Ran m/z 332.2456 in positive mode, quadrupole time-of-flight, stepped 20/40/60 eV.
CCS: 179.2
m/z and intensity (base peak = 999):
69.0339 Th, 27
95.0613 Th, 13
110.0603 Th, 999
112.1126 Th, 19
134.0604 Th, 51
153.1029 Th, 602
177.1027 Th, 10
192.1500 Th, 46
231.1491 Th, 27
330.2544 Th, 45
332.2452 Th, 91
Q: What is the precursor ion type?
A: [M+H]+
Q: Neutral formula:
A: C18H29N5O
Q: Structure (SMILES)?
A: Cc1nc(CN(C)CC2CCCN(C)C2c2cnn(C)c2)oc1C
